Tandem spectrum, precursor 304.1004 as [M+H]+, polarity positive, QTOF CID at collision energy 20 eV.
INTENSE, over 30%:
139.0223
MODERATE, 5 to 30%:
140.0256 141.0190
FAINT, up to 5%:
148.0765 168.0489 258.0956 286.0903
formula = C16H17NO3S
precursor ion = C16H18NO3S+
fragments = 286.0903 C16H16NO2S+; 148.0765 C9H10NO+; 139.0223 C7H7OS+
smiles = Cc1cc(C)c(C(=O)NCC(C(=O)O)c2ccccc2)s1
